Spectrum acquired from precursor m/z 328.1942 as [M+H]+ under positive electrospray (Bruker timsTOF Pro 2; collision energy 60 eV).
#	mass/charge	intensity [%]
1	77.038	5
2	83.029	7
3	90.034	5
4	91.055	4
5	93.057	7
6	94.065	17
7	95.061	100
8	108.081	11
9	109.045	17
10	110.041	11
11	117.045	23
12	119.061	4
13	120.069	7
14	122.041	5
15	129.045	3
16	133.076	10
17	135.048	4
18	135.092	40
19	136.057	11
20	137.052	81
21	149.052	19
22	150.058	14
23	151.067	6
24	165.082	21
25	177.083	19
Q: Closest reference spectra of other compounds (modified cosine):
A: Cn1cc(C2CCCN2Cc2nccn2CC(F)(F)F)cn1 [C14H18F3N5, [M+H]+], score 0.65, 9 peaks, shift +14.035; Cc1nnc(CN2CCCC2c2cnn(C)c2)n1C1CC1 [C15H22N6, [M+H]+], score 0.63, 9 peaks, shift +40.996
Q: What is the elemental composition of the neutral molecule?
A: C18H22FN5
Q: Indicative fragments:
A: 109.045 = fluorobenzyl
Q: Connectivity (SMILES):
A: CCn1c(CN2CCCC2c2cnn(C)c2)nc2c(F)cccc21
